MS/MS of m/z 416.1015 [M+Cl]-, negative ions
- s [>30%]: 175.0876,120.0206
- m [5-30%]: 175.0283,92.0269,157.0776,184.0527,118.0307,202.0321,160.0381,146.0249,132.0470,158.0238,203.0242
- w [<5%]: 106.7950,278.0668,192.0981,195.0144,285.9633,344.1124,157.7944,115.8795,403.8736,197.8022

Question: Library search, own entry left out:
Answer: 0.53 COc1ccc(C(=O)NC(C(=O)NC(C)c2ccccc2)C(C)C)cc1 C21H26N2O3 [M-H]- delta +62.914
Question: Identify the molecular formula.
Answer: C20H19N3O5
Question: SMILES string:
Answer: O=C(CNC(=O)c1ccc2c(c1)OCO2)Nc1cccc(N2CCCC2=O)c1
Question: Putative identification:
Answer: 2-[(1,3-dioxaindan-5-yl)formamido]-N-[3-(2-oxopyrrolidin-1-yl)phenyl]acetamide
Question: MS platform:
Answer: Bruker timsTOF Pro 2
Question: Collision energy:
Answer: 60 eV
Question: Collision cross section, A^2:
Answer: 257.7
